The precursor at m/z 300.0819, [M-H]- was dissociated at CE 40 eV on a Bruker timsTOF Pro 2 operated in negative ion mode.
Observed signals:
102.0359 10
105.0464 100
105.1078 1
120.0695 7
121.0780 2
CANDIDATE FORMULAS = C15H15N3O2S (+2.3 ppm), C20H12FNO (-3.7 ppm), C13H17FNO4P (+4.2 ppm), C11H15N3O7 (-6.1 ppm), C8H12FN9OS (+7.4 ppm); 44 CHNOPSFCl formulas within 10 ppm
FORMULA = C15H15N3O2S
PRECURSOR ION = C15H14N3O2S-
FRAGMENTS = 120.0695 C7H8N2-, 105.0464 C6H5N2-, 102.0359 C7H4N-
GROUPS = nitrile; sulfonamide; benzene ring; pyridine
SMILES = Cc1cc(C)nc(NS(=O)(=O)Cc2ccc(C#N)cc2)c1
NAME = 1-(4-cyanophenyl)-N-(4,6-dimethylpyridin-2-yl)methanesulfonamide
